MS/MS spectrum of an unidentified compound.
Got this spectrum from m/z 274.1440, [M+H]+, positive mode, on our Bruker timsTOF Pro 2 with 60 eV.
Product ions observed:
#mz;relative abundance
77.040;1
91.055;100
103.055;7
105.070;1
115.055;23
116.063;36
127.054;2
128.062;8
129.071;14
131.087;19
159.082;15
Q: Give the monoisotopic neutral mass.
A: 273.1365
Q: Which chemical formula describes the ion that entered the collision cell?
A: C16H20NO3+
Q: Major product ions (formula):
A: 159.082 C11H11O+; 131.087 C10H11+; 116.063 C9H8+; 115.055 C9H7+; 91.055 C7H7+
Q: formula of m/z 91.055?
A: C7H7+
Q: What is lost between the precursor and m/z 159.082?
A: C5H9NO2
Q: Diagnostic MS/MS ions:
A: 91.055 = benzyl/tropylium
Q: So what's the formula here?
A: C16H19NO3
Q: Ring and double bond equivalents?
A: 8
Q: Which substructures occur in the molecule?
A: carboxylic acid; amide; benzene ring; pyrrolidine
Q: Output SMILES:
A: O=C(O)C1CCN(C(=O)c2ccc3c(c2)CCCC3)C1
